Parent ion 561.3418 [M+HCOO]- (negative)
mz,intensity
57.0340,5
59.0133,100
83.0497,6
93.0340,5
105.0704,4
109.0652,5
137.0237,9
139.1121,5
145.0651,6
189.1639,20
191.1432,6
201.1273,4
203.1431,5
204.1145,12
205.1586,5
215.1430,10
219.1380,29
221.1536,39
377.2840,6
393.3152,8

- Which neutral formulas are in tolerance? C31H48O6 (-2.9 ppm), C32H52OS2 (-4.6 ppm), C22H42F2N10O2 (-4.7 ppm); 54 CHNOPSFCl formulas within 5 ppm
- Determine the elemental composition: C31H48O6
- Product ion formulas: 221.1536 C14H21O2-; 219.1380 C14H19O2-; 59.0133 C2H3O2-
- Which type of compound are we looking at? Steroids and steroid derivatives / Steroid esters
- Identify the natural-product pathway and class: Terpenoids; Triterpenoids; Fusidane triterpenoids
- Which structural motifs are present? carboxylic acid; ester; alcohol; steroid-type tetracycle; prenyl
- Can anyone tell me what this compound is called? fusidic acid
- Propose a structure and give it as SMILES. C1CC2C(C)C(O)CCC2(C)C2C(O)CC3C(=C(CCC=C(C)C)C(=O)O)C(OC(C)=O)CC3(C)C12C
- Which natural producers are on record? Escherichia coli
- Which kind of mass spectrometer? Orbitrap ID-X
- Collision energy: NCE 60
